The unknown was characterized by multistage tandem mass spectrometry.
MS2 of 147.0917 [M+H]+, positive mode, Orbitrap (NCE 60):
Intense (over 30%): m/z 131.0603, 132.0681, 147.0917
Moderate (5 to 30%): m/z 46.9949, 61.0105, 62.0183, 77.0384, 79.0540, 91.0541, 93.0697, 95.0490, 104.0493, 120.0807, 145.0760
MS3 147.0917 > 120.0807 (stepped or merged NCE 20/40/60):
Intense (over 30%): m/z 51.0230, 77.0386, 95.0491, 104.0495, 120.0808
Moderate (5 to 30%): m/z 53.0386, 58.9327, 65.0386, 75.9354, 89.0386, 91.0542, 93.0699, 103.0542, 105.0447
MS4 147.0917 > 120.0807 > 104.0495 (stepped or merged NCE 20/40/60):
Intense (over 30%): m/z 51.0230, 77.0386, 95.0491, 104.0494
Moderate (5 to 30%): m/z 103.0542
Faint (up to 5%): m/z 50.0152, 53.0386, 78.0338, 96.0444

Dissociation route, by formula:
C9H11N2+ -(CHN)-> C8H10N+ -(CH4)-> C7H6N+
Formula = C9H10N2
Class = Benzimidazoles
Smiles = Cc1cc2nc[nH]c2cc1C
Name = 5,6-Dimethylbenzimidazole
